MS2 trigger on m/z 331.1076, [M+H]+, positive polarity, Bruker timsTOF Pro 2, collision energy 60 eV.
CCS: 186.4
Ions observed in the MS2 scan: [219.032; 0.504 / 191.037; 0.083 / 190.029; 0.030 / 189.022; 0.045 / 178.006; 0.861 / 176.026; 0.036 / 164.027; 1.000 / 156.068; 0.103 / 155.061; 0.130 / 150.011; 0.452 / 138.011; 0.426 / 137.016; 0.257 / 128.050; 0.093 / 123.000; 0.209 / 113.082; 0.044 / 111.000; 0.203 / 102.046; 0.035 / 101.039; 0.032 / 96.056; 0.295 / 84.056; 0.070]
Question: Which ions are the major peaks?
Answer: 219.032 C11H8ClN2O+, 111.000 C6H4Cl+, 96.056 C4H6N3+
Question: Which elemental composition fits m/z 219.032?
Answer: C11H8ClN2O+
Question: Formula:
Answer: C15H15ClN6O
Question: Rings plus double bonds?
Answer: 11
Question: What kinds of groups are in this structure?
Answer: amide, benzene ring, imidazole, aryl chloride
Question: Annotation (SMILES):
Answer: C(CNC(=O)c1nc(-c2cccc(Cl)c2)[nH]c1C)c1nnc[nH]1
